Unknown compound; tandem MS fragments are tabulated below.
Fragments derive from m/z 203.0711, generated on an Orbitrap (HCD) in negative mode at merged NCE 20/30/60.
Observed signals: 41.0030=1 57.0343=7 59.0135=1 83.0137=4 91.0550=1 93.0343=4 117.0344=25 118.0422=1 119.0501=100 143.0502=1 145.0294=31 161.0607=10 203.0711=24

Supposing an [M-H]- ion, M works out to 203.0711 + 1.0073 = 204.0784 Da.
5 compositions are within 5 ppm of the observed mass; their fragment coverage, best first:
C12H12O3 -1.3 ppm, 100%
C6H13N4O2P +3.7 ppm, 99%
C7H13ClN4O +2.9 ppm, 30%
C5H12N6OS -4.7 ppm, 4%
Candidate C12H12O3 preferred (-1.3 ppm, RDBE 7); candidates such as C6H13N4O2P achieve the same coverage only with more heteroatom kinds.
Product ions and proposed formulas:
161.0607 C10H9O2-, loss of C2H2O
119.0501 C8H7O-, loss of C4H4O2
117.0344 C8H5O-, loss of C4H6O2
93.0343 C6H5O-, loss of C6H6O2
57.0343 C3H5O-, loss of C9H6O2
Observed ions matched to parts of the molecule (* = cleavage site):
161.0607 *C=C(O)C=Cc1ccc(O)cc1
119.0501 *C=Cc1ccc(O)cc1
117.0344 *C=Cc1ccc(O)cc1
93.0343 *c1ccc(O)cc1
Identified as CC(=O)C=C(O)C=Cc1ccc(O)cc1 (molecular formula C12H12O3).
Stereochemistry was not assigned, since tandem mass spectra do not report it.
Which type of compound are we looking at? Benzenoids > Benzene and substituted derivatives > Styrenes
